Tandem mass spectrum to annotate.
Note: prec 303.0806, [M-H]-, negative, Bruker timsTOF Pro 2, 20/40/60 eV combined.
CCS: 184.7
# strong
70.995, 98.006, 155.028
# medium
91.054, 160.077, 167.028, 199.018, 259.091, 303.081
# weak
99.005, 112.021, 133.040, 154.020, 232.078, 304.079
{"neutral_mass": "304.0882", "precursor_ion": "C15H15N2O3S-", "fragments": "160.077 C10H10NO-, 155.028 C6H7N2OS-, 98.006 C4H4NS-", "formula": "C15H16N2O3S", "rdbe": "9", "groups": "carboxylic acid; amide; benzene ring; thiazole", "smiles": "Cc1ncsc1C(=O)N(CCc1ccccc1)CC(=O)O"}
